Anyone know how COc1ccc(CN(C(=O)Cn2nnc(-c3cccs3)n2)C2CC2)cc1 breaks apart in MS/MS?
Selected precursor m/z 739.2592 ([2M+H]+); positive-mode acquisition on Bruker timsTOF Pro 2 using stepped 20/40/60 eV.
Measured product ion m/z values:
Strong, >30% at m/z 121.0652 [C8H9O+].
Medium, 5-30% at m/z 312.1454; 70.0656 [C4H8N+].
Weak, <5% at m/z 130.0786 [C10H10+].
